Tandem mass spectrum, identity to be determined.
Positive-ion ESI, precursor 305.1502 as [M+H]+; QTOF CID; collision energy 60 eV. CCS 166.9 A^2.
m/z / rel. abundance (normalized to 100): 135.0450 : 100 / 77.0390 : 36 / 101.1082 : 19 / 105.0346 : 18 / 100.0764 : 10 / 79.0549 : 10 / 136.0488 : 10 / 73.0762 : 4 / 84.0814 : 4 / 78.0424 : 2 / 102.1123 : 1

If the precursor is [M+H]+, then M = 305.1502 - 1.0073 = 304.1429 Da.
Formula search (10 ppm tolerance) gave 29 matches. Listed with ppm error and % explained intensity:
C9H20N8O2S -0.2 ppm, 95%
C16H20N2O4 +2.0 ppm, 99%
C10H21N6O3P +5.4 ppm, 95%
C9H17FN8O3 +7.1 ppm, 95%
C11H18F2N6O2 -9.9 ppm, 95%
The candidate C16H20N2O4 wins on explained fragment intensity; error +2.0 ppm, RDBE 8.
Explaining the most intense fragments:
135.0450 C8H7O2+, loss of C8H14N2O2; methylenedioxybenzyl or methoxybenzoyl
105.0346 C7H5O+, loss of C9H16N2O3
101.1082 C5H13N2+, loss of C11H8O4
100.0764 C5H10NO+, loss of C11H11NO3
84.0814 C5H10N+, loss of C11H11NO4
79.0549 C6H7+, loss of C10H14N2O4
77.0390 C6H5+, loss of C10H16N2O4; phenyl
73.0762 C3H9N2+, loss of C13H12O4
Here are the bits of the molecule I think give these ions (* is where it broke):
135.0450 *Cc1ccc2c(c1)OCO2
101.1082 *N1CCCN(*)CC1
Conclusion: 1-(4-acetyl-1,4-diazepan-1-yl)-2-(1,3-dioxaindan-5-yl)ethan-1-one, C16H20N2O4, CC(=O)N1CCCN(C(=O)Cc2ccc3c(c2)OCO3)CC1.
